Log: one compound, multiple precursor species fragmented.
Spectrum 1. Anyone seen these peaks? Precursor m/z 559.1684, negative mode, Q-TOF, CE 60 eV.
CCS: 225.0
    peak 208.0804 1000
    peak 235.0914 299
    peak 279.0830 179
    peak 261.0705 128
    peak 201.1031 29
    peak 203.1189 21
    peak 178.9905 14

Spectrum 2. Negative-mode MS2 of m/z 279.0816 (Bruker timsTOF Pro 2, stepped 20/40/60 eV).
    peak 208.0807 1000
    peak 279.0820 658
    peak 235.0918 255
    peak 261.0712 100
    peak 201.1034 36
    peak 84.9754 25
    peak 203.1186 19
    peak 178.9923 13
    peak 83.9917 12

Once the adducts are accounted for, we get 280.0878 from 559.1684 as [2M-H]-, 280.0889 from 279.0816 as [M-H]-.
Q: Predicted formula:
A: C13H16N2O3S
Q: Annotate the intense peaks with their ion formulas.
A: from the [M-H]- precursor, 261.0712 C13H13N2O2S-; 235.0918 C12H15N2OS-; 208.0807 C11H14NOS-
Q: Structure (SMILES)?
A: C12CCCCC1N(C(=O)c1cscn1)C(C(=O)O)C2
Q: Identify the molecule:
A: 1-(1,3-thiazole-4-carbonyl)-octahydro-1H-indole-2-carboxylic acid
